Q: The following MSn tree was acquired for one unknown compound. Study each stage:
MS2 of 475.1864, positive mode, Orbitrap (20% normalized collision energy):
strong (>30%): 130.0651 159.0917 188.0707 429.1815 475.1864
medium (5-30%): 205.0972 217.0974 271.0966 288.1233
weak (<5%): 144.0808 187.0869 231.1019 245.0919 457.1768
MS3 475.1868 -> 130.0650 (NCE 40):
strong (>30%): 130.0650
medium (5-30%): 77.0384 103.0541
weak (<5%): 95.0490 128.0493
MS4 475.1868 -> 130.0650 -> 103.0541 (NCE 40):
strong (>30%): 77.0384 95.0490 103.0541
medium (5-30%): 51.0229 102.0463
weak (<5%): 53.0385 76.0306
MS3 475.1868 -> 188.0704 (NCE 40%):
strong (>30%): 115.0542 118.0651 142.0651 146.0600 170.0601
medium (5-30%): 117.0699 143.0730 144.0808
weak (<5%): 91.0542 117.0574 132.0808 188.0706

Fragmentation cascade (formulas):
C27H27N2O6+ -(C18H19NO6)-> C9H8N+ -(CHN)-> C8H7+
C27H27N2O6+ -(C16H17NO4)-> C11H10NO2+
{"adduct": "[M+H]+", "formula": "C27H26N2O6", "name": "EiM07-17269", "smiles": "Cc1cc(OCC(=O)NC(Cc2c[nH]c3ccccc23)C(=O)O)c2c3c(c(=O)oc2c1)CCCC3"}
